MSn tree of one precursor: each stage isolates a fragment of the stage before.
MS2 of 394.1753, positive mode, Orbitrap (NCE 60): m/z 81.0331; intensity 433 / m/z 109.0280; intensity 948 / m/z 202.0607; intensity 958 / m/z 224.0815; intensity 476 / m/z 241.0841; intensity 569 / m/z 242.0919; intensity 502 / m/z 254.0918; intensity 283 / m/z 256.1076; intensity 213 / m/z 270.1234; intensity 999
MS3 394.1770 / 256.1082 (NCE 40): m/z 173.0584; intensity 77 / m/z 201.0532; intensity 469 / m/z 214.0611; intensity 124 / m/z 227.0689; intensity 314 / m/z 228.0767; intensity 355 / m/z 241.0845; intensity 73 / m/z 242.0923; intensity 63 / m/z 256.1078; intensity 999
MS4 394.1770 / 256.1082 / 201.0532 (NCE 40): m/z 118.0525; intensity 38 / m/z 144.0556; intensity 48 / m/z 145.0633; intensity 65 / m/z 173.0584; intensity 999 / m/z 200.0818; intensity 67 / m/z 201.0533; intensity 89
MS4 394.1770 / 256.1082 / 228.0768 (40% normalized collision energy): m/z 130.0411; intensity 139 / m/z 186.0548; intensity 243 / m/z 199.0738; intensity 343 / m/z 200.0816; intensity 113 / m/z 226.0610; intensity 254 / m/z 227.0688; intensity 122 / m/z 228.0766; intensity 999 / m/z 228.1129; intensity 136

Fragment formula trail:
C22H24N3O4+, minus C8H10O2 gives C14H14N3O2+, minus C4H7 gives C10H7N3O2+
C22H24N3O4+, minus C8H10O2 gives C14H14N3O2+, minus C2H4 gives C12H10N3O2+
adduct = [M+H]+
formula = C22H23N3O4
class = Diazines / Pyrimidines and pyrimidine derivatives
smiles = C=C(C)COc1ccc(-c2nc(N)ncc2Oc2ccccc2OCC)c(O)c1
